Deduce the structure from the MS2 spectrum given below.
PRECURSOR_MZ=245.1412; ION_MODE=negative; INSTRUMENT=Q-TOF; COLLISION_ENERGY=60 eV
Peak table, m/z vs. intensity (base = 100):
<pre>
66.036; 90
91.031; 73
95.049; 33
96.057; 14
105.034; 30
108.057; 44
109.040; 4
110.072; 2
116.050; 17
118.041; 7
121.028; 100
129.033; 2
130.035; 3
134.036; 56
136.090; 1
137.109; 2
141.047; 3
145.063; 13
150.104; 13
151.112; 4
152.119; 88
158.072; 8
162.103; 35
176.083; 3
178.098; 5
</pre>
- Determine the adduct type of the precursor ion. [M-H]-
- Provide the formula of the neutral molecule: C13H18N4O
- Top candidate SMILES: CC(C)CCc1cc(NC(=O)c2ccc[nH]2)[nH]n1
- Name: N-[3-(3-methylbutyl)-1H-pyrazol-5-yl]-1H-pyrrole-2-carboxamide
